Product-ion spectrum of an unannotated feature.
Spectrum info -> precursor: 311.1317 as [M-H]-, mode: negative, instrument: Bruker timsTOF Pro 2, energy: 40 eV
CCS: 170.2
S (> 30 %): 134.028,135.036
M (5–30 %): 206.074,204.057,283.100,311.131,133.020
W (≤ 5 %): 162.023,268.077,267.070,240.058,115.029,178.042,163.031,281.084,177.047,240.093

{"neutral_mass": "312.1386", "precursor_ion": "C17H16FN4O-", "formula": "C17H17FN4O", "rdbe": "11", "groups": "amide, benzene ring, pyridine, imidazole, aryl fluoride", "smiles": "c1(C(C)N(CC)C(=O)c2cc(F)cc3[nH]cnc23)cccnc1"}
